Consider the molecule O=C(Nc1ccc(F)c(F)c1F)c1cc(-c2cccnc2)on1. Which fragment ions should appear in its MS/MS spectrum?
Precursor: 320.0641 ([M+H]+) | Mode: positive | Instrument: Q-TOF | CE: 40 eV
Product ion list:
147.056 | 100.0; 130.029 | 2.7; 129.045 | 17.6; 119.061 | 9.0; 106.029 | 7.8; 105.045 | 7.4; 104.050 | 3.7; 102.035 | 3.7; 92.050 | 5.8; 80.049 | 8.4; 79.042 | 18.2; 78.035 | 4.2
Collision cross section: 179.1
